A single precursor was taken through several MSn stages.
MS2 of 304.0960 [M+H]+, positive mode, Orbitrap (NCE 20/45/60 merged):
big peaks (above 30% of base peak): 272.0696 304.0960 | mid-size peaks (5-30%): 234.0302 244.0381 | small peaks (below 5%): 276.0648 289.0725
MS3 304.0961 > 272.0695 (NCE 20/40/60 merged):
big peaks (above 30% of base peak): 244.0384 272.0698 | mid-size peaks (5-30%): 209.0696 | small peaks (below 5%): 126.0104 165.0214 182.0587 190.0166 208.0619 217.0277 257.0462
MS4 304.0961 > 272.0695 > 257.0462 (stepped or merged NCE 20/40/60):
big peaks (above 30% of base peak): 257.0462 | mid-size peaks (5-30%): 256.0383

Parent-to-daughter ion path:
C14H15ClN5O+ -(CH4O)-> C13H11ClN5+ -(CH3)-> C12H8ClN5+
{"formula": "C14H14ClN5O", "smiles": "c1c(Cl)ccc(OC)c1Nc1ncnc2c1ncn2CC"}
